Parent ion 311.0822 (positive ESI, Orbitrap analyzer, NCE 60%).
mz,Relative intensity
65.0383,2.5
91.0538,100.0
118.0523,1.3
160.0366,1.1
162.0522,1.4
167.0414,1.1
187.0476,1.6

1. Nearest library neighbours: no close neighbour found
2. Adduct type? [M+H]+
3. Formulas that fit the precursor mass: C15H13F3N2S (-0.7 ppm), C13H15F4O2P (+1.1 ppm), C11H12FN6O2P (+1.9 ppm), C12H20ClO5P (+4.0 ppm); 33 CHNOPSFCl formulas within 5 ppm
4. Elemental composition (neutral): C15H13F3N2S
5. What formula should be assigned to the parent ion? C15H14F3N2S+
6. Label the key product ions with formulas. 91.0538 C7H7+
7. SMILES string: FC(F)(F)c1cccc(NC(=S)NCc2ccccc2)c1
